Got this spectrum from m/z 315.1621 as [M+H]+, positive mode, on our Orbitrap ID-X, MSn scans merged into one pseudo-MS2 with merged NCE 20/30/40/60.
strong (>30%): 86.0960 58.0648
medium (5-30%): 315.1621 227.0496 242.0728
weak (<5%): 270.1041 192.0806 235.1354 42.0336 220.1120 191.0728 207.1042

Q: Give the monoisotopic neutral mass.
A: 314.1550
Q: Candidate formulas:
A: C14H28F2OS2 (-0.4 ppm), C19H23ClN2 (-0.5 ppm), C16H26O4S (-1.1 ppm), C13H27FO5S (-4.8 ppm); 15 CHNOPSFCl formulas within 5 ppm
Q: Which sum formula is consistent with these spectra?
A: C19H23ClN2
Q: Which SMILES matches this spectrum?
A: CN(C)CCCN1c2ccccc2CCc2ccc(Cl)cc21
Q: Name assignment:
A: clomipramine
